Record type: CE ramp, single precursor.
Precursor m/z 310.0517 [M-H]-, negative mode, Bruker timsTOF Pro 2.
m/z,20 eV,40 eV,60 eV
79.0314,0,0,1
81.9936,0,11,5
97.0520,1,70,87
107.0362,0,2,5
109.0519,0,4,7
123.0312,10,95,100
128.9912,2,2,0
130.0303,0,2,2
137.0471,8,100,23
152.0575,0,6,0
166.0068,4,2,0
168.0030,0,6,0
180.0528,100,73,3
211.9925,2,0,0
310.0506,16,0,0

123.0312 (C4H3N4O-) becomes the base peak at high energy, while 180.0528 (C6H6N5O2-) holds that role at low energy.
What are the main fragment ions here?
180.0528 C6H6N5O2-; 137.0471 C5H5N4O-; 123.0312 C4H3N4O-; 97.0520 C3H5N4-; 81.9936 C3NO2-
Empirical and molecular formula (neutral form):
C12H11ClFN5O2
Structure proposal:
Cc1nc(NC(=O)CNC(=O)c2c(F)cccc2Cl)n[nH]1
